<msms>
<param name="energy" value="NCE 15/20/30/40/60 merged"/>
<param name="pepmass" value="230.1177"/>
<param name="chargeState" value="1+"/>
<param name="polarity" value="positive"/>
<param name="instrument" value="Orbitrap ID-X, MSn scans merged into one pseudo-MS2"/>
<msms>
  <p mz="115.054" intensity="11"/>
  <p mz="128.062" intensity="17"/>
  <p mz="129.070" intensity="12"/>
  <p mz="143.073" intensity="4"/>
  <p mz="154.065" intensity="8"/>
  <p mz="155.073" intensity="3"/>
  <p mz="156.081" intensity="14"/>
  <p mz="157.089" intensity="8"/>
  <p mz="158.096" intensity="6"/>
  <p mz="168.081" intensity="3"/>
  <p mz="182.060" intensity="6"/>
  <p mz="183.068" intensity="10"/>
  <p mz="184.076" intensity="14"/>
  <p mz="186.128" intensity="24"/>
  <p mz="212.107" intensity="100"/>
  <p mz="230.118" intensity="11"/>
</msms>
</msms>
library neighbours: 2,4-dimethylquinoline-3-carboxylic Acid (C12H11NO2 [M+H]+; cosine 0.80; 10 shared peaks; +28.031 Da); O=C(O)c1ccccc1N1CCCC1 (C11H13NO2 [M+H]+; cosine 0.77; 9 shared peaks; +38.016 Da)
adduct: [M+H]+
neutral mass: 229.1103
candidate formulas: C6H17ClFN5O (-0.6 ppm), C14H15NO2 (+0.6 ppm), C9H18F3NS (-3.4 ppm), C9H16ClN5 (+4.4 ppm); 7 CHNOPSFCl formulas within 5 ppm
formula: C14H15NO2
name: 1-Ethyl-2-methyl-4-phenyl-1H-pyrrole-3-carboxylic acid
smiles: CCn1cc(-c2ccccc2)c(C(=O)O)c1C
